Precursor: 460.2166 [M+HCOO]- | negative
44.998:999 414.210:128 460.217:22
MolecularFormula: C22H27F2N5O. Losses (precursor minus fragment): CH2O2 (formic acid from the adduct) to 414.210. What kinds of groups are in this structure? amide, benzene ring, piperidine, pyrimidine, aryl fluoride. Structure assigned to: 3-{1-[6-(CYCLOPROPYLAMINO)PYRIMIDIN-4-YL]PIPERIDIN-4-YL}-N-[(2,5-DIFLUOROPHENYL)METHYL]PROPANAMIDE. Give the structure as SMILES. O=C(CCC1CCN(c2cc(NC3CC3)ncn2)CC1)NCc1cc(F)ccc1F. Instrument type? Orbitrap ID-X. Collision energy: 15% (normalized).
